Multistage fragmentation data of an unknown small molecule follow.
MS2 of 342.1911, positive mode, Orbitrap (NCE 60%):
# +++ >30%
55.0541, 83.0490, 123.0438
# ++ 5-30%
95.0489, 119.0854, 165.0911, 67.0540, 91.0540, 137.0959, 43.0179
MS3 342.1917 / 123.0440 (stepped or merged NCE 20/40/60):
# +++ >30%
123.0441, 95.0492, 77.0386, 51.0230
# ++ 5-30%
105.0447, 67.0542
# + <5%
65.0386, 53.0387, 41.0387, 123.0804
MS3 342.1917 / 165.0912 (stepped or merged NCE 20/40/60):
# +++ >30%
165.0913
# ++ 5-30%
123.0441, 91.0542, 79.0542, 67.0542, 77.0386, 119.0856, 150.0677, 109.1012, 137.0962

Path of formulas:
C17H28NO6+, minus C10H21NO4 gives C7H7O2+
C17H28NO6+, minus C7H15NO4 gives C10H13O2+
Adduct: [M+NH4]+
Formula: C17H24O6
Np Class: Terpenoids / Sesquiterpenoids / Germacrane sesquiterpenoids
Smiles: CC=C(C)C(=O)OC1C=C(CO)C(=O)C(OC(C)=O)C1C(C)C
Main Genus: Sphaeranthus
